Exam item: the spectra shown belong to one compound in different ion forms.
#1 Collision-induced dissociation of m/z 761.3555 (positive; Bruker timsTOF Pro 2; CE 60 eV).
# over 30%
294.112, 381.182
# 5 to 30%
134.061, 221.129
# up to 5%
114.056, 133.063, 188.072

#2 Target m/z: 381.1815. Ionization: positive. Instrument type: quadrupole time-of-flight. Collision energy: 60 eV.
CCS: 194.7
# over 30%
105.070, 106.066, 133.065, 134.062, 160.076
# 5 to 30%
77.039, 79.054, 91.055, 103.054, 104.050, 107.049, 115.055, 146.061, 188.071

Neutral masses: 380.1741 from 761.3555 as [2M+H]+; 380.1742 from 381.1815 as [M+H]+.
Q: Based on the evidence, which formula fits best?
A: C22H24N2O4
Q: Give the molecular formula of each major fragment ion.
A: from the [2M+H]+ precursor, 381.182 C22H25N2O4+; 294.112 C18H16NO3+; 221.129 C12H17N2O2+; 134.061 C8H8NO+; 114.056 C5H8NO2+
Q: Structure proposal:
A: Cc1c(NC(=O)C2COc3ccccc3C2)cccc1C(=O)N1CCOCC1
